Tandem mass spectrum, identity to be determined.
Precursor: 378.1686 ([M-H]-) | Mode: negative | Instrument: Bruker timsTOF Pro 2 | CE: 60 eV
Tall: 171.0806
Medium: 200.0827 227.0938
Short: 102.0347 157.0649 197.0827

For [M-H]- the neutral molecule weighs 378.1686 + 1.0073 = 379.1759.
Taking C19H21N7O2 from the 73 candidates at 10 ppm (+0.5 ppm error, RDBE 13).
Can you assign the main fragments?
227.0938 C12H11N4O-, loss of C7H9N3O
200.0827 C11H10N3O-, loss of C8H10N4O
197.0827 C11H9N4-, loss of C8H11N3O2
Cleavage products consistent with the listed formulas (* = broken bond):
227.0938 *CN(*)C(=O)c1ccc(-c2n[nH]c(CC)n2)cc1
200.0827 *C(=O)c1ccc(-c2n[nH]c(CC)n2)cc1
The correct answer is 5-[4-(5-ethyl-1H-1,2,4-triazol-3-yl)benzoyl]-1-methyl-1H,4H,5H,6H,7H-pyrazolo[4,3-c]pyridine-4-carboxamide, C19H21N7O2, SMILES CCc1nc(-c2ccc(C(=O)N3CCc4c(cnn4C)C3C(N)=O)cc2)n[nH]1.
